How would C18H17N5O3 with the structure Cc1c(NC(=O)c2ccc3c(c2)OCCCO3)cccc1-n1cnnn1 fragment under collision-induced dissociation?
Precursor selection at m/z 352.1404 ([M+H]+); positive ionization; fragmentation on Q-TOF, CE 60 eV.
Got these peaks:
177.055 55
149.024 83
146.072 26
137.035 17
137.024 55
136.016 16
121.065 23
121.029 100
109.029 17
107.013 63
93.071 21
77.039 29
Collision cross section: 195.2
